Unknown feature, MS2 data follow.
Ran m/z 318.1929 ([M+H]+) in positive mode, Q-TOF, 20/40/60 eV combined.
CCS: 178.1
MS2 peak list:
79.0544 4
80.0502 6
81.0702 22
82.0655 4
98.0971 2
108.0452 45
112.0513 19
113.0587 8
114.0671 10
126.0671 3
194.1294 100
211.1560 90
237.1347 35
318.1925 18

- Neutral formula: C16H23N5O2
- Give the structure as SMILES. Cc1cc[nH]c1C(=O)NC1CCCCC1Cc1n[nH]c(=O)n1C
